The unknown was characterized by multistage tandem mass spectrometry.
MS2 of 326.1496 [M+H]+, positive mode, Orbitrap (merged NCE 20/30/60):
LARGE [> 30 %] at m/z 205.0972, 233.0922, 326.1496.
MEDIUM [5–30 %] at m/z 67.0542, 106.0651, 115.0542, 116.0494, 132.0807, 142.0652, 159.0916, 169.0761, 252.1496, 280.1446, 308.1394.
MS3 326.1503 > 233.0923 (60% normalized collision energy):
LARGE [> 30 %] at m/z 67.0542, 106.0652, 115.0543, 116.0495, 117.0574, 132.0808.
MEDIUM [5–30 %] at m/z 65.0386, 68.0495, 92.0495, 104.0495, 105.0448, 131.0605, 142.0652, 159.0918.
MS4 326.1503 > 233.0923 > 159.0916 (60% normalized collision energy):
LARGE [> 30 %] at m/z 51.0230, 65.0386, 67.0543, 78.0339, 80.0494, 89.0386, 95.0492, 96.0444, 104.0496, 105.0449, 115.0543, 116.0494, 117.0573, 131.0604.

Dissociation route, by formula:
C18H20N3O3+ -(C6H7N)-> C12H13N2O3+ -(C2H2O3)-> C10H11N2+
Formula: C18H19N3O3
Smiles: O=C(O)c1cccc(N2CCCC(C(=O)Nc3ccccc3)C2)n1
